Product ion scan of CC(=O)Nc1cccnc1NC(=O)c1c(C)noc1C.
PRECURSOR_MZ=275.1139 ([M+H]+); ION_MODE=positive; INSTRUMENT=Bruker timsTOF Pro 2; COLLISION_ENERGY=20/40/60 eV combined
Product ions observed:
strong (>30%): 82.029 [C4H4NO+] 124.040 [C6H6NO2+] 233.104 [C11H13N4O2+]
medium (5-30%): 275.115 [C13H15N4O3+]
weak (<5%): 110.071 [C5H8N3+] 134.072 [C7H8N3+] 215.093 [C11H11N4O+]
